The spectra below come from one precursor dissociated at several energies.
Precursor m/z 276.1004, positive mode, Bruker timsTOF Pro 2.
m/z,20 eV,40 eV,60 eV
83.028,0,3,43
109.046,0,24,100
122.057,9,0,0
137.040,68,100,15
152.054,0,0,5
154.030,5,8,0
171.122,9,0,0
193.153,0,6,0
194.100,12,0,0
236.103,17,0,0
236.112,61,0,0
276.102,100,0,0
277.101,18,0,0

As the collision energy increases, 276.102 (C13H16FNNaO3+) gives way to 109.046 (C7H6F+) as the dominant ion.
- Precursor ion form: [M+Na]+
- Main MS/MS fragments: 236.112 C13H15FNO2+; 194.100 C11H13FNO+; 137.040 C8H6FO+; 109.046 C7H6F+
- Determine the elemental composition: C13H16FNO3
- Name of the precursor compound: 3-[N-ethyl-1-(5-fluoro-2-methylphenyl)formamido]propanoic acid
- Predicted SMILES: CCN(CCC(=O)O)C(=O)c1cc(F)ccc1C
